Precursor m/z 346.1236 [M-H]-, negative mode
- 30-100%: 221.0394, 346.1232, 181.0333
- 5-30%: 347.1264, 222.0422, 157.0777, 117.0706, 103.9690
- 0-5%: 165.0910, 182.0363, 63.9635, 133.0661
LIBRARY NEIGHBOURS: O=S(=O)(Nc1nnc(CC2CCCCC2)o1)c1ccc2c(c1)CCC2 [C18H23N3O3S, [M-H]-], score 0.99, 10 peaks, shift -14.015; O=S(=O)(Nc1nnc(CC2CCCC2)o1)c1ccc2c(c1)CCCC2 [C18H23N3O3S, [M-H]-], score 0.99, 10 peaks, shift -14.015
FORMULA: C17H21N3O3S
SMILES: O=S(=O)(Nc1nnc(CC2CCCC2)o1)c1ccc2c(c1)CCC2
INSTRUMENT: Bruker timsTOF Pro 2
COLLISION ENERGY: 20/40/60 eV combined
CCS: 186.6
